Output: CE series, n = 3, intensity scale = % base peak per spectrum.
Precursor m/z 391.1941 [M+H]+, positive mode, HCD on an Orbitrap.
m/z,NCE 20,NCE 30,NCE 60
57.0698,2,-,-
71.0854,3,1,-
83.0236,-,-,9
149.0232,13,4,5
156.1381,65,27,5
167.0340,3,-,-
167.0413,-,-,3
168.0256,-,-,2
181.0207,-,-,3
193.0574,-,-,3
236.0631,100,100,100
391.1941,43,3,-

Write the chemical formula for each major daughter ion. 236.0631 C11H8F2N3O+, 156.1381 C9H18NO+. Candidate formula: C20H24F2N4O2. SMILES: Cn1nc(-c2ccc(F)cc2F)cc1NC(=O)N1CCCC2(CCOCC2)C1.
